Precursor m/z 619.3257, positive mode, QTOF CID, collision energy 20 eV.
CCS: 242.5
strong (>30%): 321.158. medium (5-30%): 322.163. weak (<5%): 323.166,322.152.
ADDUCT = [2M+Na]+
FORMULA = C18H22N2O2
FRAGMENTS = 321.158 C18H22N2NaO2+
